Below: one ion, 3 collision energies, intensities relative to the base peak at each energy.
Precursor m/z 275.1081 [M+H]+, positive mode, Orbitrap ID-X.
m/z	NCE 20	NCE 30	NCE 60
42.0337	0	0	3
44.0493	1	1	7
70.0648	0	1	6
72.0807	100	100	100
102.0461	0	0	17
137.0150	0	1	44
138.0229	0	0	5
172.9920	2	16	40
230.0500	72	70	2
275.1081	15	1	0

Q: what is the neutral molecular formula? C13H20Cl2N2
Identify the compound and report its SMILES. CN(C)CCN(C)CCc1ccc(Cl)c(Cl)c1
